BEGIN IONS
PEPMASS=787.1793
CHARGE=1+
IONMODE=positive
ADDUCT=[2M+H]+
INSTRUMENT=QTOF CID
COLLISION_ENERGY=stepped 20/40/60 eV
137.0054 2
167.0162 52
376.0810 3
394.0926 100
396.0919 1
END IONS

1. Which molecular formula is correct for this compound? C19H17F2NO4S
2. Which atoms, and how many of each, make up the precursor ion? C38H35F4N2O8S2+
3. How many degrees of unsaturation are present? 11
4. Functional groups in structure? carboxylic acid, amide, benzene ring, pyrrolidine, thiophene, aryl fluoride
5. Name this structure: (3R,4S)-4-(2,4-difluorophenyl)-1-{4H,6H,7H-thieno[3,2-c]pyran-2-carbonyl}pyrrolidine-3-carboxylic acid
6. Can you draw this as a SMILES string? O=C(O)C1CN(C(=O)c2cc3c(s2)CCOC3)CC1c1ccc(F)cc1F
